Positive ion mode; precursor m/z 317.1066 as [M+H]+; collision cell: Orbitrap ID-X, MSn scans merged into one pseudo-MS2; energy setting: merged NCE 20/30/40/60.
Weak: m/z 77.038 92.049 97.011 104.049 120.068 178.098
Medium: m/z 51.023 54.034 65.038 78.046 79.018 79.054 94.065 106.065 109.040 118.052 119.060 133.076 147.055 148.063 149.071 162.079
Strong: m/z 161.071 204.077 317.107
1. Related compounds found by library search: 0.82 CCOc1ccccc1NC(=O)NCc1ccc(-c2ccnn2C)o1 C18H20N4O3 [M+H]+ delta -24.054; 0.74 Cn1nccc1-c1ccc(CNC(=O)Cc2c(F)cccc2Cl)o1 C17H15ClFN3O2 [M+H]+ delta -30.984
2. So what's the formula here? C15H16N4O2S
3. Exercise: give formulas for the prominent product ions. 204.077 C10H10N3O2+, 161.071 C9H9N2O+, 149.071 C8H9N2O+
4. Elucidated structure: Cn1nccc1-c1ccc(CNC(=O)NCc2cccs2)o1
